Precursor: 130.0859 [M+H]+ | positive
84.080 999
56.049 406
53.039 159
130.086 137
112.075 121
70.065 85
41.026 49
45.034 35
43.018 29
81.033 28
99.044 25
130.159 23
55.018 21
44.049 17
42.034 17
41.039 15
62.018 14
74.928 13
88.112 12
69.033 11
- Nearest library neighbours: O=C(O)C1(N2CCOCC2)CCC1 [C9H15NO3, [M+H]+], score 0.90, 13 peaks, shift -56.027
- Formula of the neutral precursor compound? C6H11NO2
- Determine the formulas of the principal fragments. 112.075 C6H10NO+, 84.080 C5H10N+, 70.065 C4H8N+, 56.049 C3H6N+, 53.039 C4H5+, 45.034 C2H5O+, 41.026 C2H3N+
- Total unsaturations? 2
- Suggested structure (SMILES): CNC1(C(=O)O)CCC1
- Instrument: Orbitrap ID-X
- Which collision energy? stepped or merged NCE 20/30/60
